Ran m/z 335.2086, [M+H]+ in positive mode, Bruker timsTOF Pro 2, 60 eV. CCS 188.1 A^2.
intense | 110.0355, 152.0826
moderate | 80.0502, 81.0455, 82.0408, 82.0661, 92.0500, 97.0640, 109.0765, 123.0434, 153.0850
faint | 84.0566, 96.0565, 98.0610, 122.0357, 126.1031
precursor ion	C17H27N4O3+
formula	C17H26N4O3
rdbe	7
smiles	CCCc1c(NC(=O)NC2CC(C(=O)O)C2)cnn1C1CCCC1
